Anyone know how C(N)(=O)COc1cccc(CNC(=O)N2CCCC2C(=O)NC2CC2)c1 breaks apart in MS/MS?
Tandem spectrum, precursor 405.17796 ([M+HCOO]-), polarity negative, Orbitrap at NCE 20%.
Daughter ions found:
m/z (Th)|Height|label
44.99818|0.07|
147.05682|0.03|C8H7N2O-
153.10373|0.18|C8H13N2O-
205.06203|1.00|C10H9N2O3-
223.07295|0.03|
359.17270|0.18|C18H23N4O4-
